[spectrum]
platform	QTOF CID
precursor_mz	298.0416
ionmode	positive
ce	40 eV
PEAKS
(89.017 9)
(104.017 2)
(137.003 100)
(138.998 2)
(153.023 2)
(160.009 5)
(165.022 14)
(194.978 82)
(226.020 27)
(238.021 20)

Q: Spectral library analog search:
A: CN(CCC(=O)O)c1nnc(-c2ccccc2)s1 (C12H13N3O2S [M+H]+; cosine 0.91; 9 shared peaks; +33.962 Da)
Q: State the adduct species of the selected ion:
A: [M+H]+
Q: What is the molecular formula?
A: C12H12ClN3O2S
Q: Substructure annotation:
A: carboxylic acid, benzene ring, aryl chloride
Q: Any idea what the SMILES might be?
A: CN(CCC(=O)O)c1nnc(-c2ccccc2Cl)s1
Q: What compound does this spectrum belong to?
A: 3-{[5-(2-chlorophenyl)-1,3,4-thiadiazol-2-yl](methyl)amino}propanoic acid
